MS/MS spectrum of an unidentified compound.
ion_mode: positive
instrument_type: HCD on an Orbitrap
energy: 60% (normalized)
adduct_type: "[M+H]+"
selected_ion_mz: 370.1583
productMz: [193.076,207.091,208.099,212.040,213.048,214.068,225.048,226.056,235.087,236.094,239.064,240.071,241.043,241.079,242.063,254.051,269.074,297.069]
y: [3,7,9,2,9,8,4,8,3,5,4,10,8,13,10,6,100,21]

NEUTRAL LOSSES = C4H11N (diethylamine) to 297.069
FORMULA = C20H23N3O2S
SMILES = s1c(C(=O)N(CC)CC)c(N)c2c3c(c(-c4ccco4)nc12)CCCC3
